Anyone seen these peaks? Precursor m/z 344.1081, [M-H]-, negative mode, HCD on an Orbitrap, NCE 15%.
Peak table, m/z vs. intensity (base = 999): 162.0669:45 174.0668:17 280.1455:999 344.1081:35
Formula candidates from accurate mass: C17H19N3O3S (+1.9 ppm), C15H21FNO5P (+3.6 ppm), C13H18F2N5O2P (-3.6 ppm), C14H18ClF2N5O (-4.1 ppm); 35 CHNOPSFCl formulas within 5 ppm. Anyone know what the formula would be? C17H19N3O3S. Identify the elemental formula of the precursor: C17H18N3O3S-. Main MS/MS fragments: 280.1455 C17H18N3O-. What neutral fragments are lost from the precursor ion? O2S (sulfur dioxide) to 280.1455. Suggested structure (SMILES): CC(C(=O)Nc1ccc2c(c1)N(C)S(=O)(=O)N2C)c1ccccc1.
